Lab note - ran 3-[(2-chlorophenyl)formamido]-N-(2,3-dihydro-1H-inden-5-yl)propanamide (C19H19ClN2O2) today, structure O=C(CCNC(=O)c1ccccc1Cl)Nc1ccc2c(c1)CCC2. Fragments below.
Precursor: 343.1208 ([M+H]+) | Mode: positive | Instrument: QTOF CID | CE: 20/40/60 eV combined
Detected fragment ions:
strong (>30%): 138.9956 [C7H4ClO+] 210.0323 [C10H9ClNO2+]
medium (5-30%): 111.0002 [C6H4Cl+] 168.0220 [C8H7ClNO+] 188.1079 [C12H14NO+]
weak (<5%): 134.0973 [C9H12N+] 156.0219 [C7H7ClNO+] 170.0973 [C12H12N+]
Ion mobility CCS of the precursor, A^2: 187.4
